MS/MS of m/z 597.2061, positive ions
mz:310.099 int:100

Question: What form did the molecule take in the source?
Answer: [2M+Na]+
Question: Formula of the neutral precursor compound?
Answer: C15H17N3OS
Question: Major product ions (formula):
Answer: 310.099 C15H17N3NaOS+
Question: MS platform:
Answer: Bruker timsTOF Pro 2
Question: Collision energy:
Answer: 20/40/60 eV combined
Question: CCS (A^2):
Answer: 245.8
